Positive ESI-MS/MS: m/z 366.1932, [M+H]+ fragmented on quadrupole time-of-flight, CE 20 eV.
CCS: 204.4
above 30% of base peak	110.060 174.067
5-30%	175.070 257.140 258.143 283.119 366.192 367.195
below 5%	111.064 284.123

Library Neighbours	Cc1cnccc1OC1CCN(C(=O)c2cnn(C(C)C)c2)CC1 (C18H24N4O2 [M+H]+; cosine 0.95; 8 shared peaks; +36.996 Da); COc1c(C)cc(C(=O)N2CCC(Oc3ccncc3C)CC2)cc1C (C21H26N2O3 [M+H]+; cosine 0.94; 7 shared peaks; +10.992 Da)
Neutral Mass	365.1852
Formula	C20H23N5O2
Smiles	Cc1cc2ncc(C(=O)N3CCC(Oc4ccncc4C)CC3)c(C)n2n1
